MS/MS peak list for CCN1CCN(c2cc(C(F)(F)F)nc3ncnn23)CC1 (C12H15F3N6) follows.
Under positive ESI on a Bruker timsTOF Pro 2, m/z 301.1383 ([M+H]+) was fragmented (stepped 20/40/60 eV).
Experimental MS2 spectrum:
162.0281 (67), 183.0483 (65), 189.0397 (86), 203.0546 (183), 230.0654 (516), 301.1392 (999)
CCS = 166.0
